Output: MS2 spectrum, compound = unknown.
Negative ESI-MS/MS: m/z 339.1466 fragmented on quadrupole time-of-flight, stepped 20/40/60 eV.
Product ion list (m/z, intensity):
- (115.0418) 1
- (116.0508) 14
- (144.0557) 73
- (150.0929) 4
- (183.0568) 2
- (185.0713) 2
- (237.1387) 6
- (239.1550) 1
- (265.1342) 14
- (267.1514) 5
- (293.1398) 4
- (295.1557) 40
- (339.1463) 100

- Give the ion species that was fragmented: [M-H]-
- Molecular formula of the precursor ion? C18H19N4O3-
- What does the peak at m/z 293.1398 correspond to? C17H17N4O-
- Neutral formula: C18H20N4O3
- Functional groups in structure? carboxylic acid, amide, benzene ring, pyrrolidine
- Propose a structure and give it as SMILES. O=C(O)C1CC2CCCCC2N1C(=O)c1ccc(-n2ccnn2)cc1
